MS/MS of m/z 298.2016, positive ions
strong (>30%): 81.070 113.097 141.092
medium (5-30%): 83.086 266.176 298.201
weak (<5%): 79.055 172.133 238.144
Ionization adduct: [M+H]+
Enter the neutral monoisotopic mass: 297.1940
Molecular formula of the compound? C16H27NO4
Which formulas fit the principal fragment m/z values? 266.176 C15H24NO3+, 141.092 C8H13O2+, 113.097 C7H13O+, 83.086 C6H11+, 81.070 C6H9+
Identify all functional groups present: carboxylic acid, amide, methoxy, piperidine
Annotation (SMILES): COCCC1(C(=O)N2CCCC(CCC(=O)O)C2)CCC1
Instrument: Bruker timsTOF Pro 2
CE: 20 eV
CCS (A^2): 166.8
